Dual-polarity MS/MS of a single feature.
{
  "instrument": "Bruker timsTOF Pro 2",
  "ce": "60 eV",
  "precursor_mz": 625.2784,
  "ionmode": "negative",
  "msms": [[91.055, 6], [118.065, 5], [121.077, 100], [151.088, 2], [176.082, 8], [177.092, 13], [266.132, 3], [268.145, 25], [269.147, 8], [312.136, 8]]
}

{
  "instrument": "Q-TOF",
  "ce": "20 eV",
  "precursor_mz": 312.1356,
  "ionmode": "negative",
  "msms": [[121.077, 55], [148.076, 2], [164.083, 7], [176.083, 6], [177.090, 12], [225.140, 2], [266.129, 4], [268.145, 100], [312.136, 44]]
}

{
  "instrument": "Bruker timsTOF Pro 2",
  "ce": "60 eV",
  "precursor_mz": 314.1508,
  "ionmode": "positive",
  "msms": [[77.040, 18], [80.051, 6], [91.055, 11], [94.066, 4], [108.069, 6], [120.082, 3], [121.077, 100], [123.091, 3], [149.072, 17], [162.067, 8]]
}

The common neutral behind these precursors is 313.1428 from 625.2784 as [2M-H]-, 313.1429 from 312.1356 as [M-H]-, 313.1435 from 314.1508 as [M+H]+.
1. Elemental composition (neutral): C17H19N3O3
2. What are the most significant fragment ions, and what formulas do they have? from the [M+H]+ precursor, 162.067 C8H8N3O+, 149.072 C8H9N2O+, 121.077 C7H9N2+, 91.055 C7H7+, 77.040 C6H5+
3. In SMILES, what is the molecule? CCc1nnc(C)cc1C(=O)NC(Cc1ccccc1)C(=O)O
4. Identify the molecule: (2R)-2-[(3-ethyl-6-methylpyridazin-4-yl)formamido]-3-phenylpropanoic acid
